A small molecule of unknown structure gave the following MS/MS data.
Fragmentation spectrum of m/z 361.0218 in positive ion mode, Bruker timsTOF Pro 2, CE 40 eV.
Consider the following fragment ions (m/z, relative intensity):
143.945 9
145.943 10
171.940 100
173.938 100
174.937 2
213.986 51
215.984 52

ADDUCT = [M+H]+
FORMULA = C13H17BrN2O3S
GROUPS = carboxylic acid, amide, thioether, aryl bromide
SMILES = CC(C)n1cc(Br)cc1C(=O)NC1(C(=O)O)CCSC1
